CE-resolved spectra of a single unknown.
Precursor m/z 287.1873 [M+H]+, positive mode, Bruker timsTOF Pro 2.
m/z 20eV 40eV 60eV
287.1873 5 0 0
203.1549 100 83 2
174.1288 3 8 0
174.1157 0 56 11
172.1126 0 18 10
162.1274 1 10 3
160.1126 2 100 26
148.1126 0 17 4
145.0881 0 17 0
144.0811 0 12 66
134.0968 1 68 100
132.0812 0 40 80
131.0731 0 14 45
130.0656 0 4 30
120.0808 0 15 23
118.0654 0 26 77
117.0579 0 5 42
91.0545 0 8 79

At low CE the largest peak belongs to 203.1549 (C13H19N2+); by high CE, 134.0968 (C9H12N+) is largest.
FORMULA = C16H22N4O
NAME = 3-ethyl-1-methyl-4-[(5-methyl-1,3,4-oxadiazol-2-yl)methyl]-2,3,4,5-tetrahydro-1H-1,4-benzodiazepine
SMILES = CCC1CN(C)c2ccccc2CN1Cc1nnc(C)o1
